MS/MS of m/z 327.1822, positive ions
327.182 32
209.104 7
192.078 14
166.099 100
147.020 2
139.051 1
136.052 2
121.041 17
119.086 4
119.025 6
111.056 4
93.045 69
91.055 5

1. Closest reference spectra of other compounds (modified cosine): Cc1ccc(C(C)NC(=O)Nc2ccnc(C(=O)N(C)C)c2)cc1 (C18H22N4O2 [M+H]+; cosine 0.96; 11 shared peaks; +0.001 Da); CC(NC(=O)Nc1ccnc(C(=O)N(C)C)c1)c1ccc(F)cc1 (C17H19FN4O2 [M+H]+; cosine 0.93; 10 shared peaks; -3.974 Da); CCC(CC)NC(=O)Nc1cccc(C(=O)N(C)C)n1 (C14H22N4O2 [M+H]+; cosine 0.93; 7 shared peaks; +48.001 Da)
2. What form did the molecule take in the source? [M+H]+
3. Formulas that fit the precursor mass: C18H22N4O2 (+2.0 ppm), C17H26O6 (+6.1 ppm), C13H20F2N8 (-9.1 ppm); 33 CHNOPSFCl formulas within 10 ppm
4. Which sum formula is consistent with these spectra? C18H22N4O2
5. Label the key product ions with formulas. 209.104 C9H13N4O2+, 192.078 C9H10N3O2+, 166.099 C8H12N3O+, 121.041 C6H5N2O+, 119.086 C9H11+, 119.025 C6H3N2O+, 93.045 C5H5N2+
6. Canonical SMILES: C(C)(C)(NC(=O)Nc1ccnc(C(=O)N(C)C)c1)c1ccccc1
7. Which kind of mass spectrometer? Bruker timsTOF Pro 2
8. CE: stepped 20/40/60 eV
9. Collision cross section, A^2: 180.3
